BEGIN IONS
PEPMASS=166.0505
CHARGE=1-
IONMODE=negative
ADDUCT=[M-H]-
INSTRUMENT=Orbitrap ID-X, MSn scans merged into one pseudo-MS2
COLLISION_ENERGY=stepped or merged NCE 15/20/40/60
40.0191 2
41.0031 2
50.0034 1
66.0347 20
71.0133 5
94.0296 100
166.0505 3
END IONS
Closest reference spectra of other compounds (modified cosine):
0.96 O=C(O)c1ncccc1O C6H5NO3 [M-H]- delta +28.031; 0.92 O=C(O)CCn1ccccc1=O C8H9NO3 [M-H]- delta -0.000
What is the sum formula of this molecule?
C8H9NO3
What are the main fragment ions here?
94.0296 C5H4NO-, 71.0133 C3H3O2-, 66.0347 C4H4N-
RDBE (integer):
5
What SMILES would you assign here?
c1cncc(OC(C)C(=O)O)c1
Title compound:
2-(pyridin-3-yloxy)propanoic acid
